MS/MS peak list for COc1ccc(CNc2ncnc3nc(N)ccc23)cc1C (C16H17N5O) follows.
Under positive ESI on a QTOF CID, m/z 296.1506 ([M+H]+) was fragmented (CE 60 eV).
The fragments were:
s [> 30 %]: 91.055 / 120.058 / 135.081
m [5–30 %]: 77.039 / 79.055 / 105.070 / 119.050
w [≤ 5 %]: 103.055
Ion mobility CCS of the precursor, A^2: 174.7
